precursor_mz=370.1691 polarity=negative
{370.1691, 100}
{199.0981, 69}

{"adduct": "[M+HCOO]-", "formula": "C18H20FN5", "precursor_ion": "C19H21FN5O2-", "instrument": "Orbitrap ID-X", "collision_energy": "NCE 20"}
